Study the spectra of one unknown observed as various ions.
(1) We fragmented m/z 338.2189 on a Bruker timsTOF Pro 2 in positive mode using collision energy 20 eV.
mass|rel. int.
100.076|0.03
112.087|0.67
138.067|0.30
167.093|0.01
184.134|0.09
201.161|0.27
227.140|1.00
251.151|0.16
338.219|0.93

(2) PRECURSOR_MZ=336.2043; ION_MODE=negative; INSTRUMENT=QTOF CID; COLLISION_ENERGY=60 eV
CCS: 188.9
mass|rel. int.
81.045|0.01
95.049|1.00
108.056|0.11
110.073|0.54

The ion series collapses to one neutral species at 337.2116 from 338.2189 as [M+H]+, 337.2116 from 336.2043 as [M-H]-.
- Candidate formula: C16H27N5O3
- Main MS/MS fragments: from the [M+H]+ precursor, 251.151 C12H19N4O2+; 227.140 C11H19N2O3+; 201.161 C10H21N2O2+; 138.067 C6H8N3O+; 112.087 C5H10N3+
- What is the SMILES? O1CCN(C(CNC(=O)Nc2cc(C)nn2C)C2CCOC2)CC1
